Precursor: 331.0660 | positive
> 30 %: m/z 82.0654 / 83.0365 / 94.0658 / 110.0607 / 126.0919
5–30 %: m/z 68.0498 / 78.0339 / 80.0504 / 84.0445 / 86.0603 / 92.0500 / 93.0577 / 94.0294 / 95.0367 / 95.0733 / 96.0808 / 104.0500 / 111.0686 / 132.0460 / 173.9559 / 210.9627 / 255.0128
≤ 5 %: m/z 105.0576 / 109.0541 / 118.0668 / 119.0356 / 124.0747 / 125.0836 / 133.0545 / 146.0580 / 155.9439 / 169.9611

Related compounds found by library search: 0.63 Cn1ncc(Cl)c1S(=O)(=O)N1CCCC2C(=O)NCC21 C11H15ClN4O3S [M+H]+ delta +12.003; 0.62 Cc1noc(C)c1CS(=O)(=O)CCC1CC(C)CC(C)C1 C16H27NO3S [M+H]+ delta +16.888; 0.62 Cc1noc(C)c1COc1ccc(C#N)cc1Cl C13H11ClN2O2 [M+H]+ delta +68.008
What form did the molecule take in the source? [M+H]+
Empirical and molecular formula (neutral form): C13H19BrN2O3
Structure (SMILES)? COC(CN1CCC(Oc2cncc(Br)c2)C1)OC
MS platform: Bruker timsTOF Pro 2
Collision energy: 60 eV
Collision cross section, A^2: 169.9
